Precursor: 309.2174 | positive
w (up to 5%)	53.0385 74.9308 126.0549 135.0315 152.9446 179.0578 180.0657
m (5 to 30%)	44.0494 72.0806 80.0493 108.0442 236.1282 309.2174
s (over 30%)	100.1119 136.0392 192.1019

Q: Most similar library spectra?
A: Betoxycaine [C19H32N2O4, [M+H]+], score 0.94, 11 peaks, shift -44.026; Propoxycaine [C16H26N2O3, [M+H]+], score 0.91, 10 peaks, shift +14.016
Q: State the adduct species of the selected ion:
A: [M+H]+
Q: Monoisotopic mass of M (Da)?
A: 308.2100
Q: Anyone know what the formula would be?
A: C17H28N2O3
Q: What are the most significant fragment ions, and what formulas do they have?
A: 192.1019 C11H14NO2+; 136.0392 C7H6NO2+; 100.1119 C6H14N+
Q: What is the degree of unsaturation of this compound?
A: 5
Q: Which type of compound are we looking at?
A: Benzenoids > Benzene and substituted derivatives > Benzoic acids and derivatives
Q: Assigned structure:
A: CCCCOc1cc(C(=O)OCCN(CC)CC)ccc1N
Q: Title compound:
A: Oxybuprocaine
Q: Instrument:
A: Orbitrap ID-X
Q: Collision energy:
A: NCE 20/30/60 merged
